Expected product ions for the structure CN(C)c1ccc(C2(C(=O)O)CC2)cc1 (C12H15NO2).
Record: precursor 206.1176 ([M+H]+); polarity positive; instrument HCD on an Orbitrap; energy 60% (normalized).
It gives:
strong (>30%): 131.073 [C9H9N+] 146.096 [C10H12N+]
medium (5-30%): 117.057 [C8H7N+] 118.065 [C8H8N+] 130.065 [C9H8N+] 144.080 [C10H10N+] 145.088 [C10H11N+]
weak (<5%): 120.080 [C8H10N+]
